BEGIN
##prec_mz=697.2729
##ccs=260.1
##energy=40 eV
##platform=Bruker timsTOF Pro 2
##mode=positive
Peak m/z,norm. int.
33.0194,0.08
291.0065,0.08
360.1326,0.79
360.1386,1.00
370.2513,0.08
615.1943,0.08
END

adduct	[2M+Na]+
formula	C19H19N3O3
precursor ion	C38H38N6NaO6+
fragments	360.1326 C19H19N3NaO3+
smiles	Cc1ccc2c(c1)nc(CCNC(=O)c1ccc(C(=O)O)cc1)n2C
